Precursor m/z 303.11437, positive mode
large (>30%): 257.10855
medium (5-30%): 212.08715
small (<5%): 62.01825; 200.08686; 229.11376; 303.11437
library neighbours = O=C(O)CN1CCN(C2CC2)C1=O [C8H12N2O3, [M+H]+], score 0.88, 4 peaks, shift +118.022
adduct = [M+H]+
candidate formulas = C16H15FN2O3 (+1.4 ppm), C13H20Cl2N4 (+2.0 ppm), C13H19ClF4O (+3.4 ppm), C8H22N4O4S2 (-3.8 ppm), C12H19F4O2P (+4.0 ppm); 25 CHNOPSFCl formulas within 5 ppm
formula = C16H15FN2O3
fragments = 257.10855 C15H14FN2O+
neutral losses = CH2O2 (formic acid (or H2O + CO)) to 257.10855
smiles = c1(C(=O)O)cc(C(=O)NCCCc2cccc(F)c2)ccn1
instrument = Orbitrap ID-X
collision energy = NCE 30
